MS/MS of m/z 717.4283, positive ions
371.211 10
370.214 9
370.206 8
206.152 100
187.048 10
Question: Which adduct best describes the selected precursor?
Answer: [2M+Na]+
Question: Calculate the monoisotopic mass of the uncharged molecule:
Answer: 347.2209
Question: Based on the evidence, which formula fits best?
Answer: C19H29N3O3
Question: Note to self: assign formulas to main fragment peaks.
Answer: 206.152 C11H21NNaO+, 187.048 C8H8N2NaO2+
Question: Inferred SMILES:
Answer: C1CCC(C2CC(C)CCC2O)N1C(=O)NCc1cccc(OC)n1
Question: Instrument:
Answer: Bruker timsTOF Pro 2
Question: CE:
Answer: 60 eV
Question: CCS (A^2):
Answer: 262.1
